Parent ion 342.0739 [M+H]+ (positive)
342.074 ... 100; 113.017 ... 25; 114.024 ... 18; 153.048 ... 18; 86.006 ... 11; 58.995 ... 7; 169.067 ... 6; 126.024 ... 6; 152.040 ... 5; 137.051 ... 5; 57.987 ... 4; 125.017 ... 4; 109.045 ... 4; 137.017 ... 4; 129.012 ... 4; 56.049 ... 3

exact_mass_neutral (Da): 341.0668
Possible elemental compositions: C14H16FN3O2S2 (-0.5 ppm), C10H13F2N3O8 (-1.3 ppm), C7H13F5N5O3P (-2.9 ppm), C15H17FNO3PS (+4.5 ppm); 50 CHNOPSFCl formulas within 5 ppm
Molecular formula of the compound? C14H16FN3O2S2
Major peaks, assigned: 153.048 C7H9N2S+; 126.024 C5H6N2S+; 114.024 C4H6N2S+; 113.017 C4H5N2S+; 86.006 C3H4NS+
Marker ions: 109.045 = fluorobenzyl
What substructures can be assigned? sulfonamide; benzene ring; pyrrolidine; thiazole; aryl fluoride
Suggested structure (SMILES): c1(S(=O)(=O)NC2CCN(c3nccs3)C2)ccc(F)c(C)c1
MS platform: Orbitrap ID-X, MSn scans merged into one pseudo-MS2
Energy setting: merged NCE 20/40/45/60
